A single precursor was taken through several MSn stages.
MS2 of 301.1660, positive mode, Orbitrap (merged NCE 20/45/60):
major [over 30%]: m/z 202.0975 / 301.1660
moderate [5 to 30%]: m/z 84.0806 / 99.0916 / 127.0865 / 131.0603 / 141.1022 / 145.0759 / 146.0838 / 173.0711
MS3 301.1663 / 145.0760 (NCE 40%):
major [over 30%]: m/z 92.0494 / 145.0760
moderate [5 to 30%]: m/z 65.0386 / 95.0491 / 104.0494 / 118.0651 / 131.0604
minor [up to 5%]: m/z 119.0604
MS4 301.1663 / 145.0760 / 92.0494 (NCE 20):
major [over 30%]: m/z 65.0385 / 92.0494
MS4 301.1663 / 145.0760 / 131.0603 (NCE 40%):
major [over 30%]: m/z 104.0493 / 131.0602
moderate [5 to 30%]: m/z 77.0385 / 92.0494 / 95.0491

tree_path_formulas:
C16H21N4O2+, minus C7H12N2O2 gives C9H9N2+, minus C3H3N gives C6H6N+
C16H21N4O2+, minus C7H12N2O2 gives C9H9N2+, minus CH2 gives C8H7N2+
Q: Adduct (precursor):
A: [M+H]+
Q: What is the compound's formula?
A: C16H20N4O2
Q: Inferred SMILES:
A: Cc1nc2ccccc2n1CC(=O)N1CC(=O)NCC1(C)C
